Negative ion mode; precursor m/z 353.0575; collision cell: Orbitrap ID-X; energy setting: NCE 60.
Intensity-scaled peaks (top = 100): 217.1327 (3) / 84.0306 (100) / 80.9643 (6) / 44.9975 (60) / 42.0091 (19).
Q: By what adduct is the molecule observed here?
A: [M+HCOO]-
Q: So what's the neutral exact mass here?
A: 308.0589
Q: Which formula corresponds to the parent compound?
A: C12H10ClFN6O
Q: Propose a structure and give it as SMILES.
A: Nc1nnnn1NCc1ccc(-c2ccc(F)c(Cl)c2)o1
